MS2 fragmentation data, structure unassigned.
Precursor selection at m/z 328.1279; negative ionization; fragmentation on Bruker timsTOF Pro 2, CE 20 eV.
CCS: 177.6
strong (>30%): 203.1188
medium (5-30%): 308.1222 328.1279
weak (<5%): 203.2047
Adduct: [M-H]-
Neutral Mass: 329.1351
Precursor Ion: C15H17F3N3O2-
Fragments: 308.1222 C15H16F2N3O2-; 203.1188 C12H15N2O-
Neutral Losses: FH (hydrogen fluoride) to 308.1222
Formula: C15H18F3N3O2
Rdbe: 7
Groups: amide; imide; aniline nitrogen; urea; benzene ring; trifluoromethyl
Smiles: O=C(CN(CC1CC1)c1ccccc1)NC(=O)NCC(F)(F)F
